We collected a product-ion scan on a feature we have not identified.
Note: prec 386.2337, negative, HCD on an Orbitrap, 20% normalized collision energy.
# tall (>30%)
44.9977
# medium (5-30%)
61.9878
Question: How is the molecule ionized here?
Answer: [M+HCOO]-
Question: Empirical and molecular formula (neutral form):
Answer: C22H31NO2
Question: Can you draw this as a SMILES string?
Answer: CCCC(NC(CCC)C(O)c1ccccc1)C(O)c1ccccc1
